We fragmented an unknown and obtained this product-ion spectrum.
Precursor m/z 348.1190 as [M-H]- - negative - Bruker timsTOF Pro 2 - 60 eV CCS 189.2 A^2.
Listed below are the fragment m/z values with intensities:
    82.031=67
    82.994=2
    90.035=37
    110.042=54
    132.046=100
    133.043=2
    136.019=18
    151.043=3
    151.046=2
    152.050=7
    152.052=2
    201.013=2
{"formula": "C17H20FN3O2S", "groups": "amide; benzene ring; thiazole; aryl fluoride", "smiles": "CC(=O)Nc1ccc(F)c(C(=O)NC(C)c2csc(C(C)C)n2)c1"}
